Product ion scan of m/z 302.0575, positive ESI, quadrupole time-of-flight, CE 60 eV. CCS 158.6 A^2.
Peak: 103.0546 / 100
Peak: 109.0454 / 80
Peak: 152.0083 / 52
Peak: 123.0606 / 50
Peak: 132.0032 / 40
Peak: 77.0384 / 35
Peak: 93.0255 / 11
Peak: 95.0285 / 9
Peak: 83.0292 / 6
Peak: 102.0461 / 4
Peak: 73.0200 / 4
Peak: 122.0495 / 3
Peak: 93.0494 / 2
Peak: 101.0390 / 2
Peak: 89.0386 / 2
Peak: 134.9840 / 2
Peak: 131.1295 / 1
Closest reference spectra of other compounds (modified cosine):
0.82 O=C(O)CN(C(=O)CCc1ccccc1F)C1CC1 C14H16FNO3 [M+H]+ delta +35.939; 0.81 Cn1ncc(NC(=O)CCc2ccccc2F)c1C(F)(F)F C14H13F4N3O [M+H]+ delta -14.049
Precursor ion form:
[M+H]+
Monoisotopic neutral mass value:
301.0497
Predicted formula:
C12H10F3N3OS
Structurally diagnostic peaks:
77.0384 = phenyl
Which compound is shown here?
N-[5-(difluoromethyl)-1,3,4-thiadiazol-2-yl]-3-(2-fluorophenyl)propanamide
Structure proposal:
O=C(CCc1ccccc1F)Nc1nnc(C(F)F)s1
